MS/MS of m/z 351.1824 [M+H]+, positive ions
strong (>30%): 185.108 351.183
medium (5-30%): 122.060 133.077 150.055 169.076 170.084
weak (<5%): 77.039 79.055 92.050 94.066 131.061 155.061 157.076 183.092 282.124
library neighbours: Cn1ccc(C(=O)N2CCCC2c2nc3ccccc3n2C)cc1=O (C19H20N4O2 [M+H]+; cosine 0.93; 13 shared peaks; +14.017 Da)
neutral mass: 350.1743
candidate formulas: C17H31FO2S2 (+0.5 ppm), C20H22N4O2 (+2.4 ppm), C20H30OS2 (+3.8 ppm); 45 CHNOPSFCl formulas within 10 ppm
formula: C20H22N4O2
fragments: 185.108 C12H13N2+; 170.084 C11H10N2+; 169.076 C11H9N2+; 150.055 C8H8NO2+; 133.077 C8H9N2+
diagnostic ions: 77.039 = phenyl
smiles: CCc1cc(C(=O)N2CCCC2c2nc3ccccc3n2C)cc(=O)[nH]1
instrument: Bruker timsTOF Pro 2
collision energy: 20/40/60 eV combined
ccs: 193.0
